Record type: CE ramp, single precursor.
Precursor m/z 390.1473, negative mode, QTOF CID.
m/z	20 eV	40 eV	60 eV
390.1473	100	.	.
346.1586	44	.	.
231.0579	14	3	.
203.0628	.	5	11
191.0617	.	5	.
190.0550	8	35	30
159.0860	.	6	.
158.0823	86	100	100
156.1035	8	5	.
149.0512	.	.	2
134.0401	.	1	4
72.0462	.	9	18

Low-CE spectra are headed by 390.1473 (C19H21FN3O5-); high-CE spectra are headed by 158.0823 (C7H12NO3-).
Which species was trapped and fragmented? [M-H]-. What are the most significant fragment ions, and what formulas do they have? 346.1586 C18H21FN3O3-, 231.0579 C12H8FN2O2-, 203.0628 C11H8FN2O-, 190.0550 C10H7FN2O-, 158.0823 C7H12NO3-, 72.0462 C3H6NO-. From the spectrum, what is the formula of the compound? C19H22FN3O5. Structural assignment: C1COCCC1N(CC(=O)O)C(=O)CCc1nc(-c2ccc(C)c(F)c2)no1.
